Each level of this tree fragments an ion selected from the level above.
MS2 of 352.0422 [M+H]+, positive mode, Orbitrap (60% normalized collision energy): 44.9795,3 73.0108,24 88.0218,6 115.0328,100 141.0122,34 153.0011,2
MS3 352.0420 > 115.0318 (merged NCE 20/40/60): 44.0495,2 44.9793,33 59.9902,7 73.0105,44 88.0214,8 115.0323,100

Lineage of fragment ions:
C14H14N3O4S2+ -(C10H7NO4S)-> C4H7N2S+
Q: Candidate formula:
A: C14H13N3O4S2
Q: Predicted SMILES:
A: Cc1cnc(NC(=O)C2=C(O)c3ccccc3S(=O)(=O)N2C)s1
Q: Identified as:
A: meloxicam
